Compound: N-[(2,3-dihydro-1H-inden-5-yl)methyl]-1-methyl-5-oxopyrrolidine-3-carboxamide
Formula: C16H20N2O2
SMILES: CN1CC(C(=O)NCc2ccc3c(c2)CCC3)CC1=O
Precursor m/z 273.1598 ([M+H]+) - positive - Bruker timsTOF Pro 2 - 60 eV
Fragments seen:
dominant [30-100%] at m/z 91.054 [C7H7+] 116.062 [C9H8+] 115.054 [C9H7+] 131.086 [C10H11+].
intermediate [5-30%] at m/z 129.070 [C10H9+] 128.062 [C10H8+] 103.054 [C8H7+].
minor [0-5%] at m/z 105.070 [C8H9+].
